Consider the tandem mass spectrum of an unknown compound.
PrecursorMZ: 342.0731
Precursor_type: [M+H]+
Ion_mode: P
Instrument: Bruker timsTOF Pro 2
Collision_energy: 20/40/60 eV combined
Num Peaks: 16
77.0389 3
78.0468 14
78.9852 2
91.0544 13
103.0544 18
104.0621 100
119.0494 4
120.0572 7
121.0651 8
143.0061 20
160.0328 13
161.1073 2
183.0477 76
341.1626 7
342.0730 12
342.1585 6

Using [M+H]+, the arithmetic 342.0731 - 1.0073 gives 341.0658 Da for M.
How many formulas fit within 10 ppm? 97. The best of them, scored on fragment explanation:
C13H12FN3O7 -0.3 ppm, 97%
C14H11ClF3N5 +0.9 ppm, 97%
C16H17ClFNO2S +1.7 ppm, 97%
The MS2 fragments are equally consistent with C16H17ClFNO2S and with C13H12FN3O7; C16H17ClFNO2S is the formula (+1.7 ppm, RDBE 8).
Fragment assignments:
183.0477 C9H11O2S+, loss of C7H7ClFN
143.0061 C7H5ClF+, loss of C9H13NO2S
104.0621 C8H8+, loss of C8H10ClFNO2S
103.0544 C8H7+, loss of C8H11ClFNO2S
78.0468 C6H6+, loss of C10H12ClFNO2S
Product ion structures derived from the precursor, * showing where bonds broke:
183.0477 *C(CS(C)(=O)=O)c1ccccc1
143.0061 *Cc1cccc(Cl)c1F
104.0621 *CC(*)c1ccccc1
103.0544 *CC(*)c1ccccc1
In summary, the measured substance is CS(=O)(=O)CC(NCc1cccc(Cl)c1F)c1ccccc1, of composition C16H17ClFNO2S.
